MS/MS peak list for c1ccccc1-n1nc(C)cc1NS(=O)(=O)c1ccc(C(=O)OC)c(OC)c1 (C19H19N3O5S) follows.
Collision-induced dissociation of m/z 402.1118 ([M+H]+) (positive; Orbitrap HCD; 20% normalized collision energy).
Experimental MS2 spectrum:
mz,intensity
172.0872,11
173.0950,25
306.1242,9
402.1120,100
